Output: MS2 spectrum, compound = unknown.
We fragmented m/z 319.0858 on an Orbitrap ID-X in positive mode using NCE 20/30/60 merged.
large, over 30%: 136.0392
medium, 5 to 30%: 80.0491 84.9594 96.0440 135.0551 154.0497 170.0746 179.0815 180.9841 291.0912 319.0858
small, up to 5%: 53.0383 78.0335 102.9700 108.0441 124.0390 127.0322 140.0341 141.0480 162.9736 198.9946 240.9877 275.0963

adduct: [M+H]+
neutral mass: 318.0787
precursor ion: C14H15N4O3S+
formula: C14H14N4O3S
smiles: COc1ncccc1C(=O)N1CCN(c2nccs2)C(=O)C1
